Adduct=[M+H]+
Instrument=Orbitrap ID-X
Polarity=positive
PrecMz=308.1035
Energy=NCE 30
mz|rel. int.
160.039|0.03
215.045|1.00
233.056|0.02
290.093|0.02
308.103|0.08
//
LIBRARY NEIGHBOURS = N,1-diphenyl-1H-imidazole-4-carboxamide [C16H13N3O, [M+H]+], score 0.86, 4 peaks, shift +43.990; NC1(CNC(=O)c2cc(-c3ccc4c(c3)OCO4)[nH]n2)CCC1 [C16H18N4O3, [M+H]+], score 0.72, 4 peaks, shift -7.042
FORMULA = C17H13N3O3
CLASS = Benzenoids > Benzene and substituted derivatives > Anilides
SMILES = Nc1nc2cc3c(cc2cc1C(=O)Nc1ccccc1)OCO3
